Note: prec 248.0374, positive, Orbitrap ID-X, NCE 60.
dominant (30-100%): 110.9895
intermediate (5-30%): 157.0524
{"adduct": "[M+H]+", "neutral_mass": "247.0303", "candidate_formulas": "C12H9NO3S (-0.8 ppm), C6H10N5O2PS (+3.4 ppm), C9H7F2NO5 (+3.6 ppm), C12H7ClFN3 (-4.6 ppm), C6H15Cl2N3OS (-4.7 ppm); 14 CHNOPSFCl formulas within 5 ppm", "formula": "C12H9NO3S", "fragments": "110.9895 C5H3OS+", "smiles": "O=C(O)c1ccc(NC(=O)c2cccs2)cc1"}
